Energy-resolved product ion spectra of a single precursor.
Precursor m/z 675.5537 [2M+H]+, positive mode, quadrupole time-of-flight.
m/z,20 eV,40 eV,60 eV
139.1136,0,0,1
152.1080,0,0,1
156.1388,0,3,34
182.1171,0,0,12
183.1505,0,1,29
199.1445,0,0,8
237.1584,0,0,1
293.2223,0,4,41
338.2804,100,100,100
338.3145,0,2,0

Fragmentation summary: 338.2804 C19H36N3O2+, 293.2223 C17H29N2O2+, 183.1505 C10H19N2O+, 182.1171 C10H16NO2+, 156.1388 C9H18NO+. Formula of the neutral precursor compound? C19H35N3O2. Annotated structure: C1CC2(CCO1)CCN(C(=O)NC1CCC(CN(C)C)CC1)CC2. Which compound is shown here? N-{4-[(dimethylamino)methyl]cyclohexyl}-3-oxa-9-azaspiro[5.5]undecane-9-carboxamide.
